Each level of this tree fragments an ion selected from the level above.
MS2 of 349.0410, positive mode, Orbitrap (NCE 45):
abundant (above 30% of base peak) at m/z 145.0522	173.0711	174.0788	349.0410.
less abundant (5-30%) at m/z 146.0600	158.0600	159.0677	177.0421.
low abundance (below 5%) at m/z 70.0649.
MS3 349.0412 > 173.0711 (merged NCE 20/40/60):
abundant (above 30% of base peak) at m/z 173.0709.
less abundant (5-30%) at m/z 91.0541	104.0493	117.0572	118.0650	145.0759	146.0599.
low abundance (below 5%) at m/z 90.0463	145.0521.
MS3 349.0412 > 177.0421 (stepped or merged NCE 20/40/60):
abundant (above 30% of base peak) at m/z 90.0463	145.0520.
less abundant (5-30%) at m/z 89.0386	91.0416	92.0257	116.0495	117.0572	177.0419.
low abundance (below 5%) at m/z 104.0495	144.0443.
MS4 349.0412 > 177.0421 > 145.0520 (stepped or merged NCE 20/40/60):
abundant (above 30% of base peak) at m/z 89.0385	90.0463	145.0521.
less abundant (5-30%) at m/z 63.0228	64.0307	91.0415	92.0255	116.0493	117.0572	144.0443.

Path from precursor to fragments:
C16H14ClN2O3S+ -(C6H5ClO2S)-> C10H9N2O+
Adduct	[M+H]+
Formula	C16H13ClN2O3S
Smiles	O=S(=O)(NCc1cncc(-c2ccco2)c1)c1ccccc1Cl
